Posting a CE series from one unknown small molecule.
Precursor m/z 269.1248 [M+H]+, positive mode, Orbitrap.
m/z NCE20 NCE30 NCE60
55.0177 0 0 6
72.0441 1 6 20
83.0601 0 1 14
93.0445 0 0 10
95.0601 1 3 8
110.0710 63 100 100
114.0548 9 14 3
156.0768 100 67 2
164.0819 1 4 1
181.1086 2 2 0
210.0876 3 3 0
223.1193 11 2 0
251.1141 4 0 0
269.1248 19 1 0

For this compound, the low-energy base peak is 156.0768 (C6H10N3O2+) and the high-energy base peak is 110.0710 (C5H8N3+).
Fragments	223.1193 C10H15N4O2+, 156.0768 C6H10N3O2+, 114.0548 C5H8NO2+, 110.0710 C5H8N3+, 93.0445 C5H5N2+, 83.0601 C4H7N2+, 72.0441 C3H6NO+
Formula	C11H16N4O4
Class	Peptidomimetics / Hybrid peptides
Smiles	CC(=O)NCCC(=O)NC(Cc1cnc[nH]1)C(=O)O
Name	Acetylcarnosine
